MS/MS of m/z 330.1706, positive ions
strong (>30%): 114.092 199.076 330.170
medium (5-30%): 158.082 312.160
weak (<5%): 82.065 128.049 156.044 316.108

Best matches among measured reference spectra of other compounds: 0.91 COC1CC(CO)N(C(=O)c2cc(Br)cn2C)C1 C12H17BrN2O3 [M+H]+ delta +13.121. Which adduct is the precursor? [M+H]+. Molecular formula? C19H23NO4. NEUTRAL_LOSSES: H2O (water) to 312.160. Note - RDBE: 9. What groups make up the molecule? amide; alcohol; methoxy; benzene ring; pyrrolidine; furan. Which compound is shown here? [(2S,4S)-1-[5-(4-ethylphenyl)furan-2-carbonyl]-4-methoxypyrrolidin-2-yl]methanol. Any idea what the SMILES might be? N1(C(=O)c2ccc(-c3ccc(CC)cc3)o2)CC(OC)CC1CO. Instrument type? Bruker timsTOF Pro 2. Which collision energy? 20 eV. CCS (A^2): 183.0.
